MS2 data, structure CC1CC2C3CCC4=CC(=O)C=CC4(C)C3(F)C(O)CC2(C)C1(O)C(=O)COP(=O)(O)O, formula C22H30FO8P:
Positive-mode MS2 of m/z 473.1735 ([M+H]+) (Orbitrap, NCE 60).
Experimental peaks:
above 30% of base peak: 91.054 [C7H7+] 98.984 [H4O4P+] 105.069 [C8H9+] 119.085 [C9H11+] 121.064 [C8H9O+] 147.080 [C10H11O+] 159.080 [C11H11O+] 171.080 [C12H11O+] 185.096 [C13H13O+] 222.104 [C16H14O+]
5-30%: 93.069 [C7H9+] 107.085 [C8H11+] 131.085 [C10H11+] 135.080 [C9H11O+] 143.085 [C11H11+] 145.064 [C10H9O+] 161.096 [C11H13O+] 173.096 [C12H13O+] 235.111 237.127 [C17H17O+]
